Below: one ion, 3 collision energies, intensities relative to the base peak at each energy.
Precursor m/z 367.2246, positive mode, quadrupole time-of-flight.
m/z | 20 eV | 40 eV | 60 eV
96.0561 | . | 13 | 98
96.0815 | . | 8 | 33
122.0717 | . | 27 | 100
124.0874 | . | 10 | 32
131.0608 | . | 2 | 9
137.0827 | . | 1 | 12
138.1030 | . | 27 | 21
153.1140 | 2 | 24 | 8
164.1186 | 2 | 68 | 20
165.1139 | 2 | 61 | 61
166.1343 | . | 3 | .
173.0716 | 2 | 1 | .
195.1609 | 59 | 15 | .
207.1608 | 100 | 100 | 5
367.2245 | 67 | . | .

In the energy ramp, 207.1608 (C11H19N4+) starts as the base peak and 122.0717 (C6H8N3+) ends as it.
Adduct	[M+H]+
Formula	C20H26N6O
Smiles	CC(C)n1cnnc1C1CCCN(CCc2nc(-c3ccccc3)no2)C1
